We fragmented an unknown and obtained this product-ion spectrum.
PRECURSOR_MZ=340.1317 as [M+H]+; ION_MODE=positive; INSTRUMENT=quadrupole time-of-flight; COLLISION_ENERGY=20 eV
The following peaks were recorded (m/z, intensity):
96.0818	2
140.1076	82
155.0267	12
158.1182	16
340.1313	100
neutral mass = 339.1237
precursor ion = C17H23ClNO4+
fragments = 158.1182 C8H16NO2+, 155.0267 C8H8ClO+, 140.1076 C8H14NO+
formula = C17H22ClNO4
rdbe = 7
groups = carboxylic acid; amide; methoxy; benzene ring; piperidine; aryl chloride
smiles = COc1ccc(CC(=O)N2CCCC(CCC(=O)O)C2)c(Cl)c1
name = 3-{1-[2-(2-chloro-4-methoxyphenyl)acetyl]piperidin-3-yl}propanoic acid
